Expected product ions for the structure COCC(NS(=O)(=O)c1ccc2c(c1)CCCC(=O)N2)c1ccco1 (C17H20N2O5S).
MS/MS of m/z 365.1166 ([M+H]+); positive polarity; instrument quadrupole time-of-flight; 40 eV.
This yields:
mz,intensity
95.050,24
108.045,6
115.055,10
116.050,6
117.058,9
118.065,18
120.082,5
125.060,9
132.081,35
133.065,20
142.066,14
143.074,100
148.076,22
160.077,47
161.085,9
176.071,19
185.039,17
223.054,49
224.038,22
241.065,83
Collision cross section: 190.4
